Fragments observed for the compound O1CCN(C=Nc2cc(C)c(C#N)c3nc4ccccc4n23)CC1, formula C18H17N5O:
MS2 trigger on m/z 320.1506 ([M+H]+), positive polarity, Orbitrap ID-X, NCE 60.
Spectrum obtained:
86.0596: 10 C4H8NO+ | 196.0865: 10 | 208.0865: 84 C13H10N3+ | 223.0974: 57 C13H11N4+ | 233.0818: 17 C14H9N4+ | 235.0974: 100 C14H11N4+ | 249.1129: 16 C15H13N4+ | 320.1503: 95 C18H18N5O+.
